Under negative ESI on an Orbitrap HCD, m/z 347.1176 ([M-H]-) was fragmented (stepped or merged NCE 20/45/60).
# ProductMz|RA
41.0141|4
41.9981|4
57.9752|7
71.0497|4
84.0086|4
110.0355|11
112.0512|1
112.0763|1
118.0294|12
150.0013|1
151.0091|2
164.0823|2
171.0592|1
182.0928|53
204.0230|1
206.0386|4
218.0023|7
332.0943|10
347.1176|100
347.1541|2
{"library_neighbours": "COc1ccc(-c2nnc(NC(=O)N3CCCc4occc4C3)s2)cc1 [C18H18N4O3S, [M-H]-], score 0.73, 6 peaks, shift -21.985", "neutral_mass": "348.1256", "formula": "C16H20N4O3S", "fragments": "332.0943 C15H16N4O3S-; 218.0023 C9H4N3O2S-; 206.0386 C9H8N3OS-; 84.0086 C3H2NO2-; 71.0497 C4H7O-; 41.9981 CNO-; 41.0141 CHN2-", "rdbe": "9", "smiles": "COc1ccc(-c2nnc(NC(=O)N3CC(O)C(C)(C)C3)s2)cc1"}
